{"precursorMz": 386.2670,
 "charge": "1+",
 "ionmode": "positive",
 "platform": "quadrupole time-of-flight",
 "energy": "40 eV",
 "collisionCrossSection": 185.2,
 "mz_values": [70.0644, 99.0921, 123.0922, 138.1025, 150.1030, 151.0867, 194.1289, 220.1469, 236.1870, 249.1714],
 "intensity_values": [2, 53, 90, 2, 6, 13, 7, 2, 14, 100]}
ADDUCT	[M+H]+
FORMULA	C20H31N7O
RDBE	9
GROUPS	amide, tertiary amine, piperazine, pyrazole
SMILES	Cc1nn(C)c(C)c1CC(=O)N1CCN(Cc2nnc3n2CCCCC3)CC1
